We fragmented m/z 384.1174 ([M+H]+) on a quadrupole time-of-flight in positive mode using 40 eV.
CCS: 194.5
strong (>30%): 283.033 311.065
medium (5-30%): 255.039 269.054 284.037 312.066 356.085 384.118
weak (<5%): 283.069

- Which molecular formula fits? C17H16F3N3O4
- Functional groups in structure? ester, amide, alcohol, benzene ring, pyrazole, trifluoromethyl
- Compound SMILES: CCOC(=O)c1cnn(-c2ccc(C(=O)N3CC(O)C3)cc2)c1C(F)(F)F
